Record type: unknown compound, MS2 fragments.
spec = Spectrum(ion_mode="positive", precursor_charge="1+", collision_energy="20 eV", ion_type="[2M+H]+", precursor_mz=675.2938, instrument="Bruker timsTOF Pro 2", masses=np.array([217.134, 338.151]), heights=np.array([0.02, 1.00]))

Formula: C19H19N3O3
Groups: amide, lactam, benzene ring, pyridine, piperidine
Smiles: O=C1Nc2ccccc2C1C1CCN(C(=O)c2cccnc2O)CC1
Name: 3-[1-(2-hydroxypyridine-3-carbonyl)piperidin-4-yl]-2,3-dihydro-1H-indol-2-one
